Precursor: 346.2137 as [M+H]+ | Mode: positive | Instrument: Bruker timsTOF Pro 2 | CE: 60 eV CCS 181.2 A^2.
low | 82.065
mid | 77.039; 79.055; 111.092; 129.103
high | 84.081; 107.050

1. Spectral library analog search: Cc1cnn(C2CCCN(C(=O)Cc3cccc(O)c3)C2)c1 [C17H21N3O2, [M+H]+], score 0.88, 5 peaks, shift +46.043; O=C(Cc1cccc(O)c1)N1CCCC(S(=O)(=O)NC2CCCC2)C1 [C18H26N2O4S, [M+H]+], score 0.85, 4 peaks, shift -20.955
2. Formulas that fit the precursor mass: C19H27N3O3 (+3.4 ppm), C14H28ClN7O (+5.9 ppm), C16H29ClFN5 (-9.1 ppm); 26 CHNOPSFCl formulas within 10 ppm
3. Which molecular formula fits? C19H27N3O3
4. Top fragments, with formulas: 129.103 C6H13N2O+, 111.092 C6H11N2+, 107.050 C7H7O+, 84.081 C5H10N+, 79.055 C6H7+, 77.039 C6H5+
5. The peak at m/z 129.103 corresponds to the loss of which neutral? C13H15NO2
6. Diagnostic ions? 84.081 = tetrahydropyridinium (piperidine type); 77.039 = phenyl
7. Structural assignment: CC1CCNC(=O)C1NC(=O)NCc1ccccc1OC1CCCC1
8. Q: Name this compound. 1-{[2-(cyclopentyloxy)phenyl]methyl}-3-(4-methyl-2-oxopiperidin-3-yl)urea
